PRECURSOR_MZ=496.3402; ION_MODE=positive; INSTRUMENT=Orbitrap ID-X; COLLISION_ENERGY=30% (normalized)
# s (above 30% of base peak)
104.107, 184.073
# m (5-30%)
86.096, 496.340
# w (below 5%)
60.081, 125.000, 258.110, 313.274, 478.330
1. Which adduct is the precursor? [M]+
2. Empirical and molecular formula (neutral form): C24H51NO7P+
3. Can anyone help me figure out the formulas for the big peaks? 478.330 C24H49NO6P+, 184.073 C5H15NO4P+, 104.107 C5H14NO+, 86.096 C5H12N+
4. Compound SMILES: CCCCCCCCCCCCCCCC(=O)OCC(O)COP(=O)(O)OCC[N+](C)(C)C
